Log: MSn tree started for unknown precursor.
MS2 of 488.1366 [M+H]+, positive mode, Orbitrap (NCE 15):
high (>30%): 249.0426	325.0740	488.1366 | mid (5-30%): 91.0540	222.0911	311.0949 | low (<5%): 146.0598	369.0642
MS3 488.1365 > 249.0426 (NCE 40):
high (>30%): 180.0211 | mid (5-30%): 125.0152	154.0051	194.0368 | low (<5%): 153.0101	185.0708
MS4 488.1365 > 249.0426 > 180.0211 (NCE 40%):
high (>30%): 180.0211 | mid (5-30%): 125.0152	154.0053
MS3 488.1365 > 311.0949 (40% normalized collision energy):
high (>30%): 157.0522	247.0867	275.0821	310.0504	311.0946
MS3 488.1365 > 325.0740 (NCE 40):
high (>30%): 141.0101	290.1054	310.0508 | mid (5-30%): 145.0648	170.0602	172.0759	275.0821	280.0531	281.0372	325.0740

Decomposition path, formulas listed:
C27H23ClN3O4+ -(C15H13NO2)-> C12H10ClN2O2+
FORMULA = C27H22ClN3O4
SMILES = n1c(C(=O)N(Cc2ccccc2)Cc2ccc(C(=O)O)cc2)c2c(n1C)-c1cc(Cl)ccc1OC2
NAME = Nidufexor
